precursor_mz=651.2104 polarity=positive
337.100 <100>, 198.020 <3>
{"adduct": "[2M+Na]+", "formula": "C14H19FN2O3S", "instrument": "Bruker timsTOF Pro 2", "collision_energy": "60 eV", "ccs": "237.3"}
